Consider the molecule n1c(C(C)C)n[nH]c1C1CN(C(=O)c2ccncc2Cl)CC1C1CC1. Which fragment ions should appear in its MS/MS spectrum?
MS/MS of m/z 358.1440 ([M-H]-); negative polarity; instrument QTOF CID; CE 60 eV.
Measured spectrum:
small peaks [0-5%]:
172.088	201.115	149.095	342.113	107.048	124.087
mid-size peaks [5-30%]:
190.135	173.096	108.057	188.119	158.073
big peaks [30-100%]:
174.104	123.080
Collision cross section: 189.4
